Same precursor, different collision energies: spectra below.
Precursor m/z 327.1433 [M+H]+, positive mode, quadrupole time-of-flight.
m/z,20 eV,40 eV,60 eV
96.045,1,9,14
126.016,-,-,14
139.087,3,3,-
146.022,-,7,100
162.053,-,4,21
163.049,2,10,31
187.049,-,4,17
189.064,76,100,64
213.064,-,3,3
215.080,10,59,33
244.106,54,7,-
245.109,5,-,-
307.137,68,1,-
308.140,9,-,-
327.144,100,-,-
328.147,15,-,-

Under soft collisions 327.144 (C15H18F3N4O+) leads; under hard collisions 146.022 (C6H3F3N+) leads.
Q: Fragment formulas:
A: 307.137 C15H17F2N4O+, 244.106 C11H13F3N3+, 215.080 C10H10F3N2+, 189.064 C8H8F3N2+, 187.049 C8H6F3N2+, 163.049 C6H6F3N2+, 146.022 C6H3F3N+, 96.045 C5H6NO+
Q: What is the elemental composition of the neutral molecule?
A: C15H17F3N4O
Q: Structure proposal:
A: Cc1cc(CN2CCN(c3ccc(C(F)(F)F)cn3)CC2)on1
